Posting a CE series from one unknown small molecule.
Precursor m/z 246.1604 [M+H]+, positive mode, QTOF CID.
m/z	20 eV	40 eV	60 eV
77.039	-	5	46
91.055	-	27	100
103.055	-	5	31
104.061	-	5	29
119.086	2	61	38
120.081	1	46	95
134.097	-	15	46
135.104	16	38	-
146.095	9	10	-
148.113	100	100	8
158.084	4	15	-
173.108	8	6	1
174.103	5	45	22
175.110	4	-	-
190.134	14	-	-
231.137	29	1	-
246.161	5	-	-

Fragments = 231.137 C13H17N3O+; 190.134 C11H16N3+; 174.103 C10H12N3+; 148.113 C10H14N+; 135.104 C9H13N+; 134.097 C9H12N+; 120.081 C8H10N+; 119.086 C9H11+
Formula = C14H19N3O
Smiles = CCc1nc(CNc2c(C)cc(C)cc2C)no1
